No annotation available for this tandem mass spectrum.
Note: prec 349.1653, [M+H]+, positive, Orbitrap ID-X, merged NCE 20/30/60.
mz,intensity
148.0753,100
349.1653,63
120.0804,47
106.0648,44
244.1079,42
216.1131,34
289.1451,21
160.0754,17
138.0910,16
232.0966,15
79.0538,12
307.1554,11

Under [M+H]+, neutral M equals 349.1653 - 1.0073 = 348.1580 Da.
My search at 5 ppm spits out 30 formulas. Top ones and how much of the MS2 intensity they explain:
C10H18F2N10O2 -0.6 ppm, 96%
C20H20N4O2 -1.7 ppm, 96%
C11H22FN8O2P -2.0 ppm, 96%
C12H22ClFN8O -2.6 ppm, 91%
C14H26Cl2N6 -4.5 ppm, 85%
Parsimony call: C20H20N4O2 (-1.7 ppm, RDBE 13) beats C10H18F2N10O2, which covers the fragments equally but needs more heteroatom kinds.
So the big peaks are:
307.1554 C18H19N4O+, loss of C2H2O
289.1451 C18H17N4+, loss of C2H4O2
244.1079 C13H14N3O2+, loss of C7H7N
216.1131 C12H14N3O+, loss of C8H7NO
160.0754 C10H10NO+, loss of C10H11N3O
148.0753 C9H10NO+, loss of C11H11N3O
120.0804 C8H10N+, loss of C12H11N3O2
106.0648 C7H8N+, loss of C13H13N3O2
79.0538 C6H7+, loss of C14H14N4O2
Verdict: 4-{5-[3-(dimethylamino)phenyl]-1,2,4-oxadiazol-3-yl}-1-phenylpyrrolidin-2-one, formula C20H20N4O2, SMILES CN(C)c1cccc(-c2nc(C3CC(=O)N(c4ccccc4)C3)no2)c1.
Stereochemistry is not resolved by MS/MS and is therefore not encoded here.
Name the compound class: Phenylpyrrolidines
